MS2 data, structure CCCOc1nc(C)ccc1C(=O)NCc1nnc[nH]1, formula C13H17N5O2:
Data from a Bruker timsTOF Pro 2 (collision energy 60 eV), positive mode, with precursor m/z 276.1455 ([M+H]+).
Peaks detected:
136.0401  999
80.0505  911
108.0451  796
138.0561  79
92.0495  59
81.0345  43
135.0542  24
90.0341  22
